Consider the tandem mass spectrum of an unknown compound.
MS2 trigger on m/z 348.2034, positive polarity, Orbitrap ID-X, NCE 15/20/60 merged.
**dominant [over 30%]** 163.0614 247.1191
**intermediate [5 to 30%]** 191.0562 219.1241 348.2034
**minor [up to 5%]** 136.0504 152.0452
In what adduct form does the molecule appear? [M+H]+. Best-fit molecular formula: C17H25N5O3. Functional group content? amide, pyrazole. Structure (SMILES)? O=C(Cn1nc(C)c2cnn(C(C)(C)C)c2c1=O)NCC1CCCO1.
